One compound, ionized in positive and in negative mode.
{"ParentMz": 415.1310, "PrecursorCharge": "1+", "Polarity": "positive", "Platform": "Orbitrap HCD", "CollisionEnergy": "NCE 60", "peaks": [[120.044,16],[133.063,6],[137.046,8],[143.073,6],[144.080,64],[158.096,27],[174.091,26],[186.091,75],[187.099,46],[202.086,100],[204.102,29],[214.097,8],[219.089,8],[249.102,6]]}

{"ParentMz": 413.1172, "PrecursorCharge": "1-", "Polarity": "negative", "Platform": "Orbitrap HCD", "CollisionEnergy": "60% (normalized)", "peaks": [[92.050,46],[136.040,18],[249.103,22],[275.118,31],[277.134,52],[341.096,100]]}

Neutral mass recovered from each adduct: 414.1237 from 415.1310 as [M+H]+; 414.1245 from 413.1172 as [M-H]-.
- Formula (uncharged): C21H22N2O5S
- What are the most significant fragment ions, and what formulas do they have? from the [M-H]- precursor, 341.096 C18H17N2O3S-; 92.050 C6H6N-
- Putative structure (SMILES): c12c3cc(S(=O)(=O)Nc4ccccc4C(=O)OCC)cc1CCC(=O)N2CCC3
